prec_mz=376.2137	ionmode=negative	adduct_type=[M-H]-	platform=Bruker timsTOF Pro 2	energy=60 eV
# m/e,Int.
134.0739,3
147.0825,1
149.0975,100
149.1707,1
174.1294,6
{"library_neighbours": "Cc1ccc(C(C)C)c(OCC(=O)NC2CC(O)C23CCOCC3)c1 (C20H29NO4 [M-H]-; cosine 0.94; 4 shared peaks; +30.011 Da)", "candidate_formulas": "C21H31NO5 (+2.0 ppm), C16H31F4NO4 (+5.4 ppm), C19H30F3NO3 (+8.5 ppm); 33 CHNOPSFCl formulas within 10 ppm", "formula": "C21H31NO5", "fragments": "174.1294 C12H16N-, 149.0975 C10H13O-, 134.0739 C9H10O-", "smiles": "Cc1ccc(C(C)C)c(OC(C)C(=O)N(CCC(=O)O)C2CCOCC2)c1", "name": "3-{2-[5-methyl-2-(propan-2-yl)phenoxy]-N-(oxan-4-yl)propanamido}propanoic acid"}
